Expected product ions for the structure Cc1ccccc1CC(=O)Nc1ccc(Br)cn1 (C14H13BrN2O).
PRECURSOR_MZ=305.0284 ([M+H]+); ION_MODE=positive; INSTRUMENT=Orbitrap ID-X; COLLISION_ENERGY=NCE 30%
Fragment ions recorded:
105.0698 42 C8H9+
172.9709 100 C5H6BrN2+
287.0179 24 C14H12BrN2+
305.0285 22 C14H14BrN2O+
